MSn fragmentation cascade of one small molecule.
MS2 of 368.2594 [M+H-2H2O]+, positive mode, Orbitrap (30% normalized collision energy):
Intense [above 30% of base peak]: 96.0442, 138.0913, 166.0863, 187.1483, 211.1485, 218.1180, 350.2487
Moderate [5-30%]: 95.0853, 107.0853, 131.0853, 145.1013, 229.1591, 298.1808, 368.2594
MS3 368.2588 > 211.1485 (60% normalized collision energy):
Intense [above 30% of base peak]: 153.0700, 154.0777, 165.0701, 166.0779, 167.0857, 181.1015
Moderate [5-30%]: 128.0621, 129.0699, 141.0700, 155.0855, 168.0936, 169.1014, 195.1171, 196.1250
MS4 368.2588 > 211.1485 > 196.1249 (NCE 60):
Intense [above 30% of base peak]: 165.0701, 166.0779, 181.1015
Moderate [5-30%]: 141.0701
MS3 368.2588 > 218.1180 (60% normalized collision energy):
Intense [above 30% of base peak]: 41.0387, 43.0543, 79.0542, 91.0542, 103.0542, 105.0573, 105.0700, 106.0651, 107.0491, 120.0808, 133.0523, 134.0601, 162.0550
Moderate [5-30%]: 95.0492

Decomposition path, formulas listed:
C24H34NO2+ -(C8H15NO2)-> C16H19+ -(CH3)-> C15H16+
C24H34NO2+ -(C11H18)-> C13H16NO2+
FORMULA: C24H37NO4
CLASS: Isoindolines
SMILES: COC1CC(=O)C23C(=O)NC(CC(C)C)C2C(C)C(C)=CC3C=C(C)CCC1O
